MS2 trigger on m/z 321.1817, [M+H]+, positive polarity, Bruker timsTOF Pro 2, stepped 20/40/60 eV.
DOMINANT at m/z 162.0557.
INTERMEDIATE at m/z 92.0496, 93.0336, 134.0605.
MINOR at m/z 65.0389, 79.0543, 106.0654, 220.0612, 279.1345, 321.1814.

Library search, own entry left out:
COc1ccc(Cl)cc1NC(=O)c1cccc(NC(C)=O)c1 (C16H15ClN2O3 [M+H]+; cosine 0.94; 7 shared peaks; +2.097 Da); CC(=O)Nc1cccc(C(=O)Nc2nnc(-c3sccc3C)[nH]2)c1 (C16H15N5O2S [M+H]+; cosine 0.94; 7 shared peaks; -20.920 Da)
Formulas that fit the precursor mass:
C14H25FN2O5 (-1.0 ppm), C17H24N2O4 (+2.5 ppm), C15H29FN2S2 (-3.7 ppm), C14H28N2O4S (-8.0 ppm), C16H27F2O2P (+8.6 ppm); 26 CHNOPSFCl formulas within 10 ppm
Which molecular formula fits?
C17H24N2O4
Tentative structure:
CC(=O)Nc1cccc(C(=O)OCC(=O)N(C(C)C)C(C)C)c1
Compound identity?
[bis(propan-2-yl)carbamoyl]methyl 3-acetamidobenzoate
